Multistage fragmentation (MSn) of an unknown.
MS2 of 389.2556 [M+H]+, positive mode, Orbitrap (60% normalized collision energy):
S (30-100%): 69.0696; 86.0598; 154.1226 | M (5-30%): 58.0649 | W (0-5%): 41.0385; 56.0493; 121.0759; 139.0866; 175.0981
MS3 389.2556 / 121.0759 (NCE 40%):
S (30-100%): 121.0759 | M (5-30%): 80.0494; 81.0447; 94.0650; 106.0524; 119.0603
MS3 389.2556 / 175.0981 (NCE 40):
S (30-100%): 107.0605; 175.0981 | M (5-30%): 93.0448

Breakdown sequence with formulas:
C21H33N4O3+, minus C14H24N2O3 gives C7H9N2+
Neutral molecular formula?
C21H32N4O3
Tentative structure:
CN(C)c1ncccc1OC1CCN(C(=O)C2COCCN2CC2CCC2)C1
State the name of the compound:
3-({1-[4-(cyclobutylmethyl)morpholine-3-carbonyl]pyrrolidin-3-yl}oxy)-N,N-dimethylpyridin-2-amine
